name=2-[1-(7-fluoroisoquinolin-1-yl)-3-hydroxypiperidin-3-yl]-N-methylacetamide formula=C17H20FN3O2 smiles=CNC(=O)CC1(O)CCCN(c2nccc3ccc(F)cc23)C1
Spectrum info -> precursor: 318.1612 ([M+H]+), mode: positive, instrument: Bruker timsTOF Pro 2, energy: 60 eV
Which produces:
| 77.0386 | 7 | = C6H5+
| 79.0543 | 8 | = C6H7+
| 94.0653 | 7 | = C6H8N+
| 110.0603 | 8 | = C6H8NO+
| 126.0344 | 9 |
| 146.0406 | 100 | = C9H5FN+
| 155.0610 | 8 |
| 162.0602 | 16 | = C9H7FN2+
| 163.0666 | 10 | = C9H8FN2+
| 175.0673 | 38 | = C10H8FN2+
| 199.0684 | 11 | = C12H8FN2+
| 200.0761 | 7 | = C12H9FN2+
| 201.0827 | 11 | = C12H10FN2+
| 213.0829 | 13 | = C13H10FN2+
| 225.0825 | 9 | = C14H10FN2+
| 241.1142 | 11 | = C15H14FN2+
